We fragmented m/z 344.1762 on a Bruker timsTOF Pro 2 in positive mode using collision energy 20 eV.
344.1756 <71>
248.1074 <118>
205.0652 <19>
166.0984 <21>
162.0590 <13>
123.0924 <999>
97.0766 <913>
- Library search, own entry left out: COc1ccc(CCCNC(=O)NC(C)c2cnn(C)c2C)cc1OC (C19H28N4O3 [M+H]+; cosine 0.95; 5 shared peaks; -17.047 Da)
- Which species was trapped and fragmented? [M+H]+
- What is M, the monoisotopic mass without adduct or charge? 343.1678
- Top-ranked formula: C14H25N5O3S
- Any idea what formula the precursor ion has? C14H26N5O3S+
- Determine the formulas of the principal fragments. 248.1074 C9H18N3O3S+; 123.0924 C7H11N2+; 97.0766 C5H9N2+
- Compound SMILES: n1cc(C(C)NC(=O)NC2CCN(S(C)(=O)=O)CC2)c(C)n1C
